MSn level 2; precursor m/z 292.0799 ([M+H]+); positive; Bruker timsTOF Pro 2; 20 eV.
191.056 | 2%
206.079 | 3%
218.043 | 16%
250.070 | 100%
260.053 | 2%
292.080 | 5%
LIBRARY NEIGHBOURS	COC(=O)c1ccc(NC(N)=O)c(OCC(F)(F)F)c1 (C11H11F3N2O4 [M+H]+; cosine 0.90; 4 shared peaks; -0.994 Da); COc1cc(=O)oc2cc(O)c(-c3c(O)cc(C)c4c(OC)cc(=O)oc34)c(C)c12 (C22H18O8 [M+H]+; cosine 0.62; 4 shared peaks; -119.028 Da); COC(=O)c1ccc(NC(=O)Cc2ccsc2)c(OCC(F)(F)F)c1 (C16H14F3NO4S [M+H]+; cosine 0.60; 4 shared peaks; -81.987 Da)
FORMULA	C12H12F3NO4
GROUPS	ester; amide; methoxy; benzene ring; trifluoromethyl
SMILES	COC(=O)c1ccc(NC(C)=O)c(OCC(F)(F)F)c1
